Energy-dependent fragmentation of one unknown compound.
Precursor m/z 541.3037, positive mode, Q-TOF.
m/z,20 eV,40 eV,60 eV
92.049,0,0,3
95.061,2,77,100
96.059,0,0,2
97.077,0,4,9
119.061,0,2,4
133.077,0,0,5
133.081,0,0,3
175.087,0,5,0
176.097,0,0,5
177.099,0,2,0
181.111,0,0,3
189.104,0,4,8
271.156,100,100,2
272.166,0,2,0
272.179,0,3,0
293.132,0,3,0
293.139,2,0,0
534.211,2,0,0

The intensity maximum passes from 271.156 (C15H19N4O+) at low energy to 95.061 (C5H7N2+) at high energy.
- What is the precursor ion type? [2M+H]+
- Give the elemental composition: C15H18N4O
- Compound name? 3-methyl-5-[(1-methyl-1H-pyrazol-5-yl)methyl]-2,3,4,5-tetrahydro-1H-1,5-benzodiazepin-2-one
- Give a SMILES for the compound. CC1CN(Cc2ccnn2C)c2ccccc2NC1=O
